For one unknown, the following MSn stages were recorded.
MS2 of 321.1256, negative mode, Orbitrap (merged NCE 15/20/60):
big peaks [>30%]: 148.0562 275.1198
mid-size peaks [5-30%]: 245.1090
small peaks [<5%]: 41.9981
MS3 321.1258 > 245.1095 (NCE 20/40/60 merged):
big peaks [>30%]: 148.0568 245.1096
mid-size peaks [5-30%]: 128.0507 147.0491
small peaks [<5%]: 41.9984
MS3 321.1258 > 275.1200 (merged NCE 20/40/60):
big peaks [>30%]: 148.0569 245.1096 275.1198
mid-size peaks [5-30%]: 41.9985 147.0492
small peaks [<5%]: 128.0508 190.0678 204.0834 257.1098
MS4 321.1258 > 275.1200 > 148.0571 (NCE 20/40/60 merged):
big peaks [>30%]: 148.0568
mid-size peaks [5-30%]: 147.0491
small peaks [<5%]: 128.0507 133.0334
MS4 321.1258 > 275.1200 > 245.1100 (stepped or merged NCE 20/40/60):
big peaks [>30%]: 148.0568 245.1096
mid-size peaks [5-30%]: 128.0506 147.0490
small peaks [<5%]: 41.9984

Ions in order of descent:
C16H18FN2O4- -(C2H4O3)-> C14H14FN2O-
C16H18FN2O4- -(CH2O2)-> C15H16FN2O2- -(C6H9NO2)-> C9H7FN-
C16H18FN2O4- -(CH2O2)-> C15H16FN2O2- -(CH2O)-> C14H14FN2O-
State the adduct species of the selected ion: [M+HCOO]-. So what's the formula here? C15H17FN2O2. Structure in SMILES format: C(=O)(NC1(CCO)CC1)c1cc2c(C)cc(F)cc2[nH]1.
